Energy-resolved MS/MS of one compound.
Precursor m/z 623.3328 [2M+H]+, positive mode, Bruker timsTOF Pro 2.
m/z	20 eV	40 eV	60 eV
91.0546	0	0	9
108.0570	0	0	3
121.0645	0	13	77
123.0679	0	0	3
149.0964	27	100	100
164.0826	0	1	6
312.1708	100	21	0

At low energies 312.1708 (C18H22N3O2+) dominates the spectrum; 149.0964 (C10H13O+) does so at high energies.
Question: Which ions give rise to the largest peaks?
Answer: 312.1708 C18H22N3O2+; 149.0964 C10H13O+; 121.0645 C8H9O+
Question: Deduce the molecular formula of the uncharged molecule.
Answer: C18H21N3O2
Question: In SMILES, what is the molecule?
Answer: CCN(C(=O)c1cc(C#N)c[nH]1)C(C)Cc1ccc(OC)cc1
